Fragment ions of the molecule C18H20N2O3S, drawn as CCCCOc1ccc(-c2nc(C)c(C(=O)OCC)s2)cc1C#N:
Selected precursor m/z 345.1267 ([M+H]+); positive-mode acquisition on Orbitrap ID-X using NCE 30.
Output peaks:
- strong, over 30%: 289.064, 261.033
- medium, 5 to 30%: 345.126, 209.048
- weak, up to 5%: 317.096, 174.092
